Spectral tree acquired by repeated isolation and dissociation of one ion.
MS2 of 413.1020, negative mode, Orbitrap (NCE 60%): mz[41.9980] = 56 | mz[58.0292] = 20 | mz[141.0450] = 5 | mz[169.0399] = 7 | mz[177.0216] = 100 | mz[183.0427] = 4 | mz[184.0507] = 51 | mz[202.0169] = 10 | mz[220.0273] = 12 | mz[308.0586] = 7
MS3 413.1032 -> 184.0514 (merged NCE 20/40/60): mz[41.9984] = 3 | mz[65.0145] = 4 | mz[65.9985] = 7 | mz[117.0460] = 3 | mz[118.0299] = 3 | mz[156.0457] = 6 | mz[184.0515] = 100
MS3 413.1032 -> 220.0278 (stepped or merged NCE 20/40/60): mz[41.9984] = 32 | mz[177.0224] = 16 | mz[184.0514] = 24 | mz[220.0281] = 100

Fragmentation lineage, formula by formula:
C20H18ClN4O4- -(C10H12ClNO3)-> C10H6N3O-
C20H18ClN4O4- -(C10H11NO3)-> C10H7ClN3O-
Question: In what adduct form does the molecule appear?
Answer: [M+HCOO]-
Question: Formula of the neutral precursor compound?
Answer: C19H17ClN4O2
Question: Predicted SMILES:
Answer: NC(=O)CC(NC(=O)c1cn[nH]c1-c1ccccc1Cl)c1ccccc1
